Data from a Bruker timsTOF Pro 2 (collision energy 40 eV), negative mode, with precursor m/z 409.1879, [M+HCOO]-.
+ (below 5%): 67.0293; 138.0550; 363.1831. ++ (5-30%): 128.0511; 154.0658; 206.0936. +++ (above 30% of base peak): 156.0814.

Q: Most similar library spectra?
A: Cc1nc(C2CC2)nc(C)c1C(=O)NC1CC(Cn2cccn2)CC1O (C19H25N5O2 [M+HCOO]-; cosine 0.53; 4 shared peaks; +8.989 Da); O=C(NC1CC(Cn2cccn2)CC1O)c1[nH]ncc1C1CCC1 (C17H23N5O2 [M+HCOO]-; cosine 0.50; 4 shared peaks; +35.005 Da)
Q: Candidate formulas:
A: C21H24N4O2 (-0.6 ppm), C14H29FN6S2 (+4.9 ppm), C17H20N10 (+6.7 ppm), C13H29ClN8S (-7.5 ppm); 47 CHNOPSFCl formulas within 10 ppm
Q: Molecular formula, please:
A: C21H24N4O2
Q: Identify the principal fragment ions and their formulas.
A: 206.0936 C10H12N3O2-; 156.0814 C11H10N-; 154.0658 C11H8N-; 138.0550 C7H8NO2-; 128.0511 C9H6N-
Q: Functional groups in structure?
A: amide, alcohol, nitrile, benzene ring, imidazole
Q: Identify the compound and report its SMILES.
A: N#Cc1cccc(C2(C(=O)NC3CC(Cn4ccnc4)CC3O)CCC2)c1
Q: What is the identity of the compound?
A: rac-1-(3-cyanophenyl)-N-[(1R,2R)-2-hydroxy-4-[(1H-imidazol-1-yl)methyl]cyclopentyl]cyclobutane-1-carboxamide
